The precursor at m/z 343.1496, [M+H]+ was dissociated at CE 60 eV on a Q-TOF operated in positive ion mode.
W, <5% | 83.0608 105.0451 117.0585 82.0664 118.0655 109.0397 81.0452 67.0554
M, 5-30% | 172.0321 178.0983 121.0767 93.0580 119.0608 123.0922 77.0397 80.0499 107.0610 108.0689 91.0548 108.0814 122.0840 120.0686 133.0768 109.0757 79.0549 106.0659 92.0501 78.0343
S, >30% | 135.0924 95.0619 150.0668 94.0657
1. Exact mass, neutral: 342.1416
2. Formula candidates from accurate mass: C14H17F3N6O (+2.1 ppm), C14H20F2N6S (-4.4 ppm), C10H24Cl2N8O (-7.9 ppm); 63 CHNOPSFCl formulas within 10 ppm
3. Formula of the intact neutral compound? C14H17F3N6O
4. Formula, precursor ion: C14H18F3N6O+
5. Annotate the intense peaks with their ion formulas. 178.0983 C9H12N3O+; 172.0321 C6H4F2N3O+; 150.0668 C7H8N3O+; 123.0922 C7H11N2+; 119.0608 C7H7N2+
6. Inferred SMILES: Cn1cc(NC(=O)NCc2cc(C3CC3)nn2C)c(C(F)(F)F)n1
